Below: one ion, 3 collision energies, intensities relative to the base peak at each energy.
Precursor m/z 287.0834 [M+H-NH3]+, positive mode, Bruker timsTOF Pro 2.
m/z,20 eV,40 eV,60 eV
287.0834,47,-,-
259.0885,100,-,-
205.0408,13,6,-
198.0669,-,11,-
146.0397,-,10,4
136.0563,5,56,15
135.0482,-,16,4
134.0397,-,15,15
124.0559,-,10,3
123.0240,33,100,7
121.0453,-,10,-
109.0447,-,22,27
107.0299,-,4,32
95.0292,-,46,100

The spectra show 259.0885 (C14H12FN2O2+) as the strongest signal at low energy, with 95.0292 (C6H4F+) taking its place at high energy.
FORMULA	C15H14FN3O3
SMILES	C1(C(N)=O)CCC1C(=O)Nc1cc(-c2cccc(F)c2)on1
